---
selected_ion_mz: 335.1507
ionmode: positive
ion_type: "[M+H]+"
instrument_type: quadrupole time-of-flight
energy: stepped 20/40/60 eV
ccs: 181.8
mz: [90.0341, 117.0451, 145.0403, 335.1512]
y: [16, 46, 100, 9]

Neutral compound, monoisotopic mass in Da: 334.1430. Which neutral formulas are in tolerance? C10H20FN8O2P (+1.0 ppm), C19H18N4O2 (+1.3 ppm), C9H19FN10OS (-4.1 ppm), C13H26ClF3N2S (-6.9 ppm), C7H15F5N10 (+9.9 ppm); 58 CHNOPSFCl formulas within 10 ppm. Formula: C19H18N4O2. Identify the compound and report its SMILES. n1cc2c(C(=O)N(C)C3CCN(c4ccccc4)C3=O)cccc2[nH]1.
